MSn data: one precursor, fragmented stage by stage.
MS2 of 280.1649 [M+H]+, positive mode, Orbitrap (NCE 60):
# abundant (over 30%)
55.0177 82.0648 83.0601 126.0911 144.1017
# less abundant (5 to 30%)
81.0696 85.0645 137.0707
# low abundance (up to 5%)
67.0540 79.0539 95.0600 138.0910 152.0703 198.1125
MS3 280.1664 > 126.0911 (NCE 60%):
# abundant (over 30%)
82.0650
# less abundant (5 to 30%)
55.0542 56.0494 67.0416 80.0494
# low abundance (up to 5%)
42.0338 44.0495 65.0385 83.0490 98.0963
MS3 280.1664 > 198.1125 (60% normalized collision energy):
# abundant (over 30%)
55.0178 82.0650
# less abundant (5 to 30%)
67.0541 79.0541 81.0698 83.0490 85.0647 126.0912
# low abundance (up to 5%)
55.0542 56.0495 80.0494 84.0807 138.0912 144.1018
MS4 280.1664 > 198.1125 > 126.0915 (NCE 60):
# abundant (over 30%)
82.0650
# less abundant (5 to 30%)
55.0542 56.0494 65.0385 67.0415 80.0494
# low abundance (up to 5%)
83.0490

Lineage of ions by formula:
C14H22N3O3+ -(C7H10N2O2)-> C7H12NO+
C14H22N3O3+ -(C4H6N2)-> C10H16NO3+ -(C3H4O2)-> C7H12NO+
Identify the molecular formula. C14H21N3O3. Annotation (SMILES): Cc1cnn(CCC(=O)N2CCC(CC(=O)O)CC2)c1.
